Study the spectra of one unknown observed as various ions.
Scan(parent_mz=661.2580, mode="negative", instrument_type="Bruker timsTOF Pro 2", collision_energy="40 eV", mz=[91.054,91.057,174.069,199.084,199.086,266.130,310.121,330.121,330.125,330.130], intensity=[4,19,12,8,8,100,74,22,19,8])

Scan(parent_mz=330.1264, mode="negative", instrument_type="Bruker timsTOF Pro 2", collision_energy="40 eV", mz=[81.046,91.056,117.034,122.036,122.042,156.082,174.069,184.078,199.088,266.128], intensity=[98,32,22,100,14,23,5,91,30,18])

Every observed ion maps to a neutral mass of 331.1326 from 661.2580 as [2M-H]-; 331.1337 from 330.1264 as [M-H]-.
{"formula": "C17H18FN3O3", "fragments": "from the [2M-H]- precursor, 330.125 C17H17FN3O3-; 266.130 C16H16N3O-; 91.054 C7H7-", "smiles": "Cn1ncc(C(=O)O)c1C(=O)N1CC(F)C(Cc2ccccc2)C1", "name": "rac-5-[(3R,4R)-3-benzyl-4-fluoropyrrolidine-1-carbonyl]-1-methyl-1H-pyrazole-4-carboxylic acid"}
